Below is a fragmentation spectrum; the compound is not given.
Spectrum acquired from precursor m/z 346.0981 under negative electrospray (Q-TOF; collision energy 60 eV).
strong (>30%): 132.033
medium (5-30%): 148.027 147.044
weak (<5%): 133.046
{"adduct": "[M-H]-", "formula": "C15H17N5O3S", "smiles": "O=c1[nH]c2ccc(S(=O)(=O)NCc3cn4c(n3)CCCC4)cc2[nH]1"}
